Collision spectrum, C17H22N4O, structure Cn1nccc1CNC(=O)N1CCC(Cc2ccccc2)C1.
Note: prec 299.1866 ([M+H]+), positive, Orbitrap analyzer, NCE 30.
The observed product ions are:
big peaks (> 30 %): 188.1071 [C12H14NO+], 162.1277 [C11H16N+], 145.1012 [C11H13+], 138.0661 [C6H8N3O+], 83.0602 [C4H7N2+]
mid-size peaks (5–30 %): 160.1121 [C11H14N+], 143.0855 [C11H11+], 95.0603 [C5H7N2+]
